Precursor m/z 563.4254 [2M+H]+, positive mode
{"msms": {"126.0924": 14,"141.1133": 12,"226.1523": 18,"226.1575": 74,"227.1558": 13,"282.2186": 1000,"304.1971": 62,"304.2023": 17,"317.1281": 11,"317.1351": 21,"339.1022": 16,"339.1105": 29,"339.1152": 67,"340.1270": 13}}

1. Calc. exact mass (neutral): 281.2103
2. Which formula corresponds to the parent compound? C15H27N3O2
3. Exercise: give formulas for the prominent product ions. 282.2186 C15H28N3O2+
4. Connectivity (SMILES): C=C(C)CN(CC)C(=O)NC1CC(=O)N(C(C)(C)C)C1
5. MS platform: Bruker timsTOF Pro 2
6. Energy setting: 20 eV
7. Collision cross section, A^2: 243.1
